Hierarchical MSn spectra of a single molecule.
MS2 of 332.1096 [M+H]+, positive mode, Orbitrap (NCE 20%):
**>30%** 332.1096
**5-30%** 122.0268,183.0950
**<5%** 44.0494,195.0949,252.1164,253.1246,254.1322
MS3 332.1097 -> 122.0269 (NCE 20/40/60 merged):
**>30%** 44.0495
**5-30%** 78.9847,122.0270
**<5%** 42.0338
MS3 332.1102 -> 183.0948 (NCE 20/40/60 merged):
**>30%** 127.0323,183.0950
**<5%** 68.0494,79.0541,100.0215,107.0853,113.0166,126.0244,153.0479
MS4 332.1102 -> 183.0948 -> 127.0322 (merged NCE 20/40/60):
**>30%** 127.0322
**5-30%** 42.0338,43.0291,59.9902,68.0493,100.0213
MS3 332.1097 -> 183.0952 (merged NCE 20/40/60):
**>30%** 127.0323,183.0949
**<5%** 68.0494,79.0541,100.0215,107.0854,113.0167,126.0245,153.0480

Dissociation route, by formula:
C13H22N3O3S2+ -(C10H14N2OS)-> C3H8NO2S+
C13H22N3O3S2+ -(C4H7NO3S)-> C9H15N2S+ -(C4H8)-> C5H7N2S+
Q: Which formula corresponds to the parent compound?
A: C13H21N3O3S2
Q: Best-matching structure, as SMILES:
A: CCC1CCc2nc(NC(=O)CN(C)S(C)(=O)=O)sc2C1
